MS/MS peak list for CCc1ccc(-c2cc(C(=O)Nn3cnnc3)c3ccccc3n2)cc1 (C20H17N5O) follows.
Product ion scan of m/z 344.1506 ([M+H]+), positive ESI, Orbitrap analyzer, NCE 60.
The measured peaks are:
(260.0941, 100.0);(259.1227, 66.4) C18H15N2+;(70.0396, 49.4) C2H4N3+;(244.0993, 47.5) C17H12N2+;(231.0915, 35.6) C16H11N2+;(233.1198, 34.9) C17H15N+;(259.0868, 26.4) C17H11N2O+;(275.1180, 24.0) C18H15N2O+
